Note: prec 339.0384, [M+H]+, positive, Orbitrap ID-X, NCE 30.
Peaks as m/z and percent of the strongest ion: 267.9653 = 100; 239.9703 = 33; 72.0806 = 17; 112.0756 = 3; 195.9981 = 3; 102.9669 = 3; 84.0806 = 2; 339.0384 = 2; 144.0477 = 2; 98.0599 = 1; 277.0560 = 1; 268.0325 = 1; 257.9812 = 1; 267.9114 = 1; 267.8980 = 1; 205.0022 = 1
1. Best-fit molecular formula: C15H15ClN2OS2
2. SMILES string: c1(-c2ccc(Cl)cc2)csc(SCC(=O)N2CCCC2)n1
